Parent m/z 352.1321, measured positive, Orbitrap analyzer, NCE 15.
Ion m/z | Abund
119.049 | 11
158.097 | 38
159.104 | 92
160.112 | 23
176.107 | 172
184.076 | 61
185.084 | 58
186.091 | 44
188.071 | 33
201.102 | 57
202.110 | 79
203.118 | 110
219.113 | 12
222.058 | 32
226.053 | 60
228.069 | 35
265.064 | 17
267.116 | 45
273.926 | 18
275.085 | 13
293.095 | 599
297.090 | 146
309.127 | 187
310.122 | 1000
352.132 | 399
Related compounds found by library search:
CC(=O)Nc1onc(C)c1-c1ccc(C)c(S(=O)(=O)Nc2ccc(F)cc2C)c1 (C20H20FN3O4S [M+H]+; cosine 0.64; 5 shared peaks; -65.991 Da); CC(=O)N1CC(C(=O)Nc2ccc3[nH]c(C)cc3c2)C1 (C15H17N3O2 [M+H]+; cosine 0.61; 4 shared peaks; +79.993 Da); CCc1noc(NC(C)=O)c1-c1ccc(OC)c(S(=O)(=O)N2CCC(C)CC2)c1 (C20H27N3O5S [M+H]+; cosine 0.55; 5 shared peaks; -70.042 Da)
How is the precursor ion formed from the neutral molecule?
[M+H]+
Formula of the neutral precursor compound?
C16H21N3O4S
Main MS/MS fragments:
310.122 C14H20N3O3S+; 293.095 C14H17N2O3S+; 203.118 C12H15N2O+; 202.110 C12H14N2O+; 159.104 C11H13N+
Identity:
N-{3-ETHYL-4-[3-(ETHYLSULFAMOYL)-4-METHYLPHENYL]-1,2-OXAZOL-5-YL}ACETAMIDE
Proposed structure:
CCNS(=O)(=O)c1cc(-c2c(CC)noc2NC(C)=O)ccc1C
